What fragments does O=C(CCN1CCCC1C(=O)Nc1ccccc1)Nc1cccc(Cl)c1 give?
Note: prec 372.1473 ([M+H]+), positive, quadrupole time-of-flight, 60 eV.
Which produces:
67.0420	3	C4H5N+
70.0655	91	C4H8N+
77.0390	8	C6H5+
79.0543	6	C6H7+
80.0498	3	C5H6N+
82.0655	84	C5H8N+
99.0003	3
106.0659	100	C7H8N+
111.0002	16	C6H4Cl+
119.0735	6	C8H9N+
126.0114	37	C6H5ClN+
140.0265	2	C7H7ClN+
147.0685	3
154.0060	42	C7H5ClNO+
154.0426	4	C8H9ClN+
182.0374	9	C9H9ClNO+
